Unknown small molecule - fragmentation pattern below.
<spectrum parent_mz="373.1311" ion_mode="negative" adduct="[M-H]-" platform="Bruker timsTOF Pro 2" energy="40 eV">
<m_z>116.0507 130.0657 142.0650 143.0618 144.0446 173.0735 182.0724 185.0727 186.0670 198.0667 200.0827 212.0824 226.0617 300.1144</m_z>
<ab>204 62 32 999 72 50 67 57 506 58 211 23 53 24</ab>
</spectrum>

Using [M-H]-, the arithmetic 373.1311 + 1.0073 gives 374.1384 Da for M.
We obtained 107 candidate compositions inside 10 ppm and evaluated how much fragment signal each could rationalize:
C14H18N10OS -0.5 ppm, 100%
C21H18N4O3 +1.3 ppm, 100%
C18H19FN4O4 -1.8 ppm, 100%
C11H16F2N10O3 +2.4 ppm, 100%
C19H23N2O4P -3.1 ppm, 100%
Result: C21H18N4O3 (+1.3 ppm, RDBE 15). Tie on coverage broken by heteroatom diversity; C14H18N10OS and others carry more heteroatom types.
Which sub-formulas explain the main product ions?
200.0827 C11H10N3O-, loss of C10H7NO2
186.0670 C10H8N3O-, loss of C11H9NO2
144.0446 C9H6NO-, loss of C12H11N3O2
143.0618 C9H7N2-, loss of C12H10N2O3
116.0507 C8H6N-, loss of C13H11N3O3
Portions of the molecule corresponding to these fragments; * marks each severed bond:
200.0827 *C(*)NC(=O)c1ccc(-n2cccn2)cc1
186.0670 *NC(=O)c1ccc(-n2cccn2)cc1
143.0618 *c1ccc(-n2cccn2)cc1
116.0507 *c1c[nH]c2ccccc12
Best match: (2S)-3-(1H-indol-3-yl)-2-{[4-(1H-pyrazol-1-yl)phenyl]formamido}propanoic acid (C21H18N4O3), SMILES O=C(NC(Cc1c[nH]c2ccccc12)C(=O)O)c1ccc(-n2cccn2)cc1
